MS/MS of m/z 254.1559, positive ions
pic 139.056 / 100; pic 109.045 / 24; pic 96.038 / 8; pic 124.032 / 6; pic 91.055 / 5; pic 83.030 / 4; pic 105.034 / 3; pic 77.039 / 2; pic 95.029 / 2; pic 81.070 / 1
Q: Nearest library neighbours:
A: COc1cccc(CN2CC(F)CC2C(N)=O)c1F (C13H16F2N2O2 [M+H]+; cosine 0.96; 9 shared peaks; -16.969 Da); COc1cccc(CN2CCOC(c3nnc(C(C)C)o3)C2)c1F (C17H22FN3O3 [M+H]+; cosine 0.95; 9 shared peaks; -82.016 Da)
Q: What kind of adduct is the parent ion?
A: [M+H]+
Q: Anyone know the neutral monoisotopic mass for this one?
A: 253.1478
Q: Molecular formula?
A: C14H20FNO2
Q: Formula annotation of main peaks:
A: 139.056 C8H8FO+; 124.032 C7H5FO+; 109.045 C7H6F+; 105.034 C7H5O+; 96.038 C6H5F+; 91.055 C7H7+; 83.030 C5H4F+
Q: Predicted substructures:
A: alcohol, methoxy, secondary amine, benzene ring, aryl fluoride
Q: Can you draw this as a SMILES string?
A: COc1cccc(CNC2CCCCC2O)c1F
Q: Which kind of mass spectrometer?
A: Bruker timsTOF Pro 2
Q: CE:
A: 40 eV
Q: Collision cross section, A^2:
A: 157.2
